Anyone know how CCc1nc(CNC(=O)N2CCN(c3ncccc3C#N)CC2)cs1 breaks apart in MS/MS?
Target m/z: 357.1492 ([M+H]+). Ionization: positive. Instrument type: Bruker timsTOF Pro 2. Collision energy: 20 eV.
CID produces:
data <- data.frame(mz = c(126.038, 146.072, 169.043, 189.114, 357.150),
  ab = c(30, 5, 100, 68, 9),
  ann = c("C6H8NS+", "C8H8N3+", "C7H9N2OS+", "C10H13N4+", "C17H21N6OS+"))
CCS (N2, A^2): 186.2
